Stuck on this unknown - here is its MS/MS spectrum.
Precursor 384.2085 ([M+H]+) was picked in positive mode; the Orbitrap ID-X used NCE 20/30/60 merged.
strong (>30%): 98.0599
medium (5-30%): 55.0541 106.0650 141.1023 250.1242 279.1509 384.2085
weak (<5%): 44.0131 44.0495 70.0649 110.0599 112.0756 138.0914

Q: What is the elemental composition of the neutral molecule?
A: C22H26FN3O2
Q: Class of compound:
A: Organoheterocyclic compounds > Azaspirodecane derivatives
Q: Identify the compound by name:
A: Spiramide
Q: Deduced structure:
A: C1NC(=O)C2(CCN(CCCOc3ccc(F)cc3)CC2)N1c1ccccc1
